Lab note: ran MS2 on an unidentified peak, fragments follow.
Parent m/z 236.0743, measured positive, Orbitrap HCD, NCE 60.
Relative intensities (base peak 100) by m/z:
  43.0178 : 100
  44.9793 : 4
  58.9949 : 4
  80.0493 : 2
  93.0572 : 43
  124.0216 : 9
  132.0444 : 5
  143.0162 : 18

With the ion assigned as [M+H]+, the free molecule has mass 236.0743 - 1.0073 = 235.0670.
5 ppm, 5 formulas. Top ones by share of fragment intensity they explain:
C10H7F2N5 +0.3 ppm, 34%
C6H12F3NO5 +1.1 ppm, 0%
C12H13NO2S +1.4 ppm, 100%
C9H14FNO3S -3.5 ppm, 98%
C7H8F3N5O -4.6 ppm, 91%
Selected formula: C12H13NO2S (error +1.4 ppm, RDBE 7).
Taking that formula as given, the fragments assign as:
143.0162 C6H7O2S+, loss of C6H7N
132.0444 C8H6NO+, loss of C4H8OS
124.0216 C6H6NS+, loss of C6H8O2
93.0572 C6H7N+, loss of C6H7O2S
43.0178 C2H3O+, loss of C10H11NOS
Bond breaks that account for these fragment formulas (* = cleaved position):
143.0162 *C(=O)C1=C(C)OCCS1
93.0572 *Nc1ccccc1
The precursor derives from Carboxin (C12H13NO2S), SMILES CC1=C(C(=O)Nc2ccccc2)SCCO1.
Compound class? Benzene and substituted derivatives / Anilides
